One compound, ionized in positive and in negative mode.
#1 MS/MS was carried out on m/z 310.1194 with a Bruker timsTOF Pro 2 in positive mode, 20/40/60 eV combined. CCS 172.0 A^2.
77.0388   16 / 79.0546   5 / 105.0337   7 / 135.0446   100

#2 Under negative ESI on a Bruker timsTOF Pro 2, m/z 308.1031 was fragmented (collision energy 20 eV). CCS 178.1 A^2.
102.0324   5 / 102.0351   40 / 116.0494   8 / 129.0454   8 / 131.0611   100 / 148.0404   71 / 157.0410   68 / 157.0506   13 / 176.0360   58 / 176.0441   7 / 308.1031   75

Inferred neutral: 309.1121 from 310.1194 as [M+H]+; 309.1104 from 308.1031 as [M-H]-
Formula: C17H15N3O3
Fragments: from the [M-H]- precursor, 176.0360 C9H6NO3-, 157.0410 C9H5N2O-, 148.0404 C8H6NO2-, 131.0611 C8H7N2-, 102.0351 C7H4N-
Smiles: N#Cc1cccc(CNC(=O)NCc2ccc3c(c2)OCO3)c1
